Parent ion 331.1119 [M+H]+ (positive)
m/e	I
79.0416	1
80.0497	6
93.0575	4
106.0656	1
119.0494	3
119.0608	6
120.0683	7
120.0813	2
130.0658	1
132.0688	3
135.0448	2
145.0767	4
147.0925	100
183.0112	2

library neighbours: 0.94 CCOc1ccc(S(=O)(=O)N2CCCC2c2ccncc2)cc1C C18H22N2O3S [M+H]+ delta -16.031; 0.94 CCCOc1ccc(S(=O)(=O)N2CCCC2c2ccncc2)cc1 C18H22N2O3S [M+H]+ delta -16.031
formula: C17H18N2O3S
smiles: O=S(=O)(c1ccc2c(c1)CCO2)N1CCCC1c1ccncc1
instrument: Bruker timsTOF Pro 2
collision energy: 40 eV
ccs: 181.2
